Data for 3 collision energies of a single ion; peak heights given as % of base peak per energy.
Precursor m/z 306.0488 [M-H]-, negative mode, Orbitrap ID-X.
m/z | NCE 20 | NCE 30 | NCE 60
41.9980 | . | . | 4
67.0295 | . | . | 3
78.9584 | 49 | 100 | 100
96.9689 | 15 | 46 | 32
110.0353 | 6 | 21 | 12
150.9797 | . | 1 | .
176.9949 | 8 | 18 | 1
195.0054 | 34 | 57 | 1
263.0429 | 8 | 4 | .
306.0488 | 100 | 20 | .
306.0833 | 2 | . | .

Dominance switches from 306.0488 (C9H13N3O7P-) to 78.9584 (O3P-) across the collision energy range.
FORMULA	C9H14N3O7P
NAME	[(2R,3S,5R)-3-hydroxy-5-(2-hydroxy-4-iminopyrimidin-1-yl)oxolan-2-yl]methyl dihydrogen phosphate
SMILES	Nc1ccn(C2CC(O)C(COP(=O)(O)O)O2)c(=O)n1
